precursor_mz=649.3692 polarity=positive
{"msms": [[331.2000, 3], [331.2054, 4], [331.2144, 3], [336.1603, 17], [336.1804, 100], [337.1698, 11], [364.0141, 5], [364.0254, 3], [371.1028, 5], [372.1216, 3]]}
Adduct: [2M+Na]+
Formula: C17H23N5O
Precursor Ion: C34H46N10NaO2+
Fragments: 336.1804 C17H23N5NaO+
Instrument: Bruker timsTOF Pro 2
Collision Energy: 20 eV
Ccs: 245.4
